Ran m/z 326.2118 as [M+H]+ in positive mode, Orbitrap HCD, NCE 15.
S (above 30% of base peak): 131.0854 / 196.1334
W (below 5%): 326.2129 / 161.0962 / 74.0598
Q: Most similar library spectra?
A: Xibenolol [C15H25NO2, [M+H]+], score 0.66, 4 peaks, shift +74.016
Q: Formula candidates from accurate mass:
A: C13H29ClFN5O (+0.2 ppm), C21H27NO2 (+1.1 ppm), C11H25F2N7O2 (+2.3 ppm), C16H28ClN5 (+3.7 ppm); 11 CHNOPSFCl formulas within 5 ppm
Q: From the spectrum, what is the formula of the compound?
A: C21H27NO2
Q: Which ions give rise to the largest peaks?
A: 196.1334 C11H18NO2+; 131.0854 C10H11+
Q: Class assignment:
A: Benzenoids > Tetralins
Q: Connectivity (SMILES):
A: CCc1ccccc1OCC(O)CNC1CCCc2ccccc21
